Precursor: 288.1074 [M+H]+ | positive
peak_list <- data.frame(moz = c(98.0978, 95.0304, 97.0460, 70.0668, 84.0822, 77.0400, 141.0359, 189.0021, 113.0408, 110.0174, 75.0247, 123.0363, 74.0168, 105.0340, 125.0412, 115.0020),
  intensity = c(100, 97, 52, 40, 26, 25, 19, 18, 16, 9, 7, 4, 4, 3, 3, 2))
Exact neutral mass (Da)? 287.0991. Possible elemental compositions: C13H18FNO3S (+3.4 ppm), C10H16F3NO5 (+7.2 ppm), C10H22FNO3S2 (-8.3 ppm); 29 CHNOPSFCl formulas within 10 ppm. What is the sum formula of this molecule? C13H18FNO3S. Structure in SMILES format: C1CCCN(S(=O)(=O)c2cc(F)ccc2OC)CC1. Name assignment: 1-(5-fluoro-2-methoxybenzenesulfonyl)azepane. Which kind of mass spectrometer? Bruker timsTOF Pro 2. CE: 40 eV. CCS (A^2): 156.1.
